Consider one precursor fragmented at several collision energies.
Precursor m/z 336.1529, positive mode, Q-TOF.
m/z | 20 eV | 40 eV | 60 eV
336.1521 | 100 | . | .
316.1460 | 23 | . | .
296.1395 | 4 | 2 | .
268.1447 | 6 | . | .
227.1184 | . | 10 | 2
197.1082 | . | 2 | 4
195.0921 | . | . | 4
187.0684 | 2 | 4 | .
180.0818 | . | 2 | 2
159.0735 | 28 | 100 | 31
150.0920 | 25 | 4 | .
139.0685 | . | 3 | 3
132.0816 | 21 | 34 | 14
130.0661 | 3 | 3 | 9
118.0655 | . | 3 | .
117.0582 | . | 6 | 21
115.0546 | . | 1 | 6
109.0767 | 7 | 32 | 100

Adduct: [M+H]+
Fragments: 316.1460 C17H19FN3O2+; 159.0735 C7H9F2N2+
Formula: C17H19F2N3O2
Smiles: Cc1nn(C(F)F)c(C)c1CC(=O)N1CC(CO)c2ccccc21
